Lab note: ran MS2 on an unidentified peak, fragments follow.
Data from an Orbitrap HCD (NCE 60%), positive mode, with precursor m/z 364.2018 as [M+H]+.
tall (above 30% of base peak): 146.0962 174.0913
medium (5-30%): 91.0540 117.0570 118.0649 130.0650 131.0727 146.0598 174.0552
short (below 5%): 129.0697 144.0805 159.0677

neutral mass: 363.1947
fragments: 174.0913 C11H12NO+, 146.0962 C10H12N+, 131.0727 C9H9N+
formula: C22H25N3O2
groups: amide; benzene ring; pyridine; indole
smiles: c12c(CC(=O)NCC3(c4ccccn4)CCC3)c[nH]c1cccc2OCC
